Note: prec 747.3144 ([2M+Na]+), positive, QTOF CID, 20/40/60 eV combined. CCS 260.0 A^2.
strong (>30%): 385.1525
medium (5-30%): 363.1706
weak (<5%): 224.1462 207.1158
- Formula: C22H22N2O3
- Annotate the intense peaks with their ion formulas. 385.1525 C22H22N2NaO3+
- What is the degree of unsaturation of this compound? 13
- List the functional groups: amide, imide, benzene ring
- 2D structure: C1C(=O)NC(=O)C1CC(=O)N1CCc2ccccc2C1Cc1ccccc1
- What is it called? 3-[2-(1-benzyl-1,2,3,4-tetrahydroisoquinolin-2-yl)-2-oxoethyl]pyrrolidine-2,5-dione
